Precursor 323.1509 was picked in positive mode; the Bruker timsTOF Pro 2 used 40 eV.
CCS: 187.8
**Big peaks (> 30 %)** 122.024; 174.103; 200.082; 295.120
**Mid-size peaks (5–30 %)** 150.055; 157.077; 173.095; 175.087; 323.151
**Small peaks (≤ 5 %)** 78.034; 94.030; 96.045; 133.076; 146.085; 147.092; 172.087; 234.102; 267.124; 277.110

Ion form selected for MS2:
[M+H]+
Which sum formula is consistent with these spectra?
C18H18N4O2
Identify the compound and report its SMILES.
CCOc1ccc(C(=O)Nc2cccc(-c3nccn3C)c2)cn1
